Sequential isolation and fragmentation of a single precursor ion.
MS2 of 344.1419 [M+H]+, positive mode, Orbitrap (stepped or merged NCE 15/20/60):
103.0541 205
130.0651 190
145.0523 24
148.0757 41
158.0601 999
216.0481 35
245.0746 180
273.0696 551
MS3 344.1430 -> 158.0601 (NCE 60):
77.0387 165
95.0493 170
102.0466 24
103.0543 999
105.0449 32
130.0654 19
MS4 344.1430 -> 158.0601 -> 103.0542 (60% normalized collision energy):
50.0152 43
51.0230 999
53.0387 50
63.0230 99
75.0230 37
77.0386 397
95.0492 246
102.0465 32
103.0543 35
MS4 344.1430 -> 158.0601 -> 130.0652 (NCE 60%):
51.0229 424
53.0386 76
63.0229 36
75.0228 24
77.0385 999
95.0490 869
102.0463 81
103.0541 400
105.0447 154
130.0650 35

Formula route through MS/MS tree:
C18H22N3O2S+ -(C8H14N2OS)-> C10H8NO+ -(C2HNO)-> C8H7+
C18H22N3O2S+ -(C8H14N2OS)-> C10H8NO+ -(CO)-> C9H8N+
formula	C18H21N3O2S
smiles	Cc1cccc2cc(C(=O)N3CSCC3C(=O)NCC3CC3)[nH]c12
